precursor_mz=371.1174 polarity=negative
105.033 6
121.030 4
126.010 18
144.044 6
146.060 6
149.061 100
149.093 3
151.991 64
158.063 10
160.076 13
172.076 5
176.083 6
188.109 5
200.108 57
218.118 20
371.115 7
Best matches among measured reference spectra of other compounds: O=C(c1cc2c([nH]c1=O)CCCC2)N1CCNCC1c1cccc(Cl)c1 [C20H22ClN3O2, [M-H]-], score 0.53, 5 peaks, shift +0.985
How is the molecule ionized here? [M-H]-
Q: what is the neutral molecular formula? C20H21ClN2O3
Key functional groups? urea; benzene ring; pyrrolidine; aryl chloride
Putative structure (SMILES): O=C(Nc1cccc(Cl)c1)N1CCCC1c1ccc2c(c1)OCCCO2
MS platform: Bruker timsTOF Pro 2
Energy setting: 40 eV
CCS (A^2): 192.2
